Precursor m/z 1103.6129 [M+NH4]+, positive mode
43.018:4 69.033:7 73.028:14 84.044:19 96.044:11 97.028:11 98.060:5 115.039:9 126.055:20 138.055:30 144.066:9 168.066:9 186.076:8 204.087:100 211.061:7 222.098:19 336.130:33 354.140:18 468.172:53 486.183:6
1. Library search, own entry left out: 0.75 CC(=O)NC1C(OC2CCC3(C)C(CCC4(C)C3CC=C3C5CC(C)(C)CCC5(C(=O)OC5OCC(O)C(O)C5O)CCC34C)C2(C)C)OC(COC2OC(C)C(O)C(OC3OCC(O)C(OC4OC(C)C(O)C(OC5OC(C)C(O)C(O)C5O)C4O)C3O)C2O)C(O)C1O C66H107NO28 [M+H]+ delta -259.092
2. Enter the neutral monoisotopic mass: 1085.5771
3. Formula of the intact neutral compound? C54H87NO21
4. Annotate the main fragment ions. 468.172 C18H30NO13+; 204.087 C8H14NO5+; 84.044 C4H6NO+
5. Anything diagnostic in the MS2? 204.087 = HexNAc oxonium
6. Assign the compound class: Terpene glycosides
7. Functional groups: ester, amide, alcohol, glycoside
8. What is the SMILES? C1(O)C(O)COC(OC2C(OCC3OC(OC4CCC5(C)C(CCC6(C)C5CC=C5C7CC(C)(C)CCC7(C(=O)OC7OC(CO)C(O)C(O)C7O)CCC56C)C4(C)C)C(NC(C)=O)C(O)C3O)OCC(O)C2O)C1O
9. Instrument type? Orbitrap ID-X, MSn scans merged into one pseudo-MS2
10. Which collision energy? NCE 15/20/40/60 merged
